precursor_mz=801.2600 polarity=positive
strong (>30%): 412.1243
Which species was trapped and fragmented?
[2M+Na]+
Which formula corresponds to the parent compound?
C20H18F3N3O2
Instrument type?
Bruker timsTOF Pro 2
CE:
40 eV
Collision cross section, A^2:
258.1
